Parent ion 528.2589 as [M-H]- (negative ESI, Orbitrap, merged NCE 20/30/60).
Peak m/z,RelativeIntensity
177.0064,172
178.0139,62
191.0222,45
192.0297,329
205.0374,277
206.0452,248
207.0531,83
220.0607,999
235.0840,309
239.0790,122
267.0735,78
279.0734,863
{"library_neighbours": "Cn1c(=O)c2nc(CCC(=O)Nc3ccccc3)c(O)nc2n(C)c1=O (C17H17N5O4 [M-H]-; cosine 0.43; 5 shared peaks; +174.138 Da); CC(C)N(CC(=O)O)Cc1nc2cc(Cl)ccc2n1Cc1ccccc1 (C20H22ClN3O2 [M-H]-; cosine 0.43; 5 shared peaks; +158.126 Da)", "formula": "C29H39NO8", "groups": "carboxylic acid, lactam, phenol, methoxy, benzene ring, prenyl", "smiles": "COc1cc2c(c(O)c1OCC=C(C)CCC=C(C)CCC=C(C)C)CN(C(CCC(=O)O)C(=O)O)C2=O"}
